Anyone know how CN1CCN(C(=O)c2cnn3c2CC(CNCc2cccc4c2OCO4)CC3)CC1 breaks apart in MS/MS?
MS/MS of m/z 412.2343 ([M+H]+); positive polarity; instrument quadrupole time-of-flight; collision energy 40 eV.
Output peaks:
>30%	312.1348 135.0450 190.0986
5-30%	161.0723 295.1089 283.1089 255.1131 163.0878
CCS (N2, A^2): 196.6
